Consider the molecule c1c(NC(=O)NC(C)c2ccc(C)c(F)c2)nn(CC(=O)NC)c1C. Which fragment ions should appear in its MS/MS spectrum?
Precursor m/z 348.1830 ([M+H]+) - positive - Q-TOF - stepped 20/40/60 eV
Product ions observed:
91.0549	11
109.0452	4	C7H6F+
110.0718	8	C5H8N3+
115.0548	23
117.0705	14
135.0618	4	C9H8F+
136.0513	50
137.0769	55	C9H10F+
153.0779	3
195.0885	33	C8H11N4O2+
212.1153	100	C8H14N5O2+
Collision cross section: 187.9
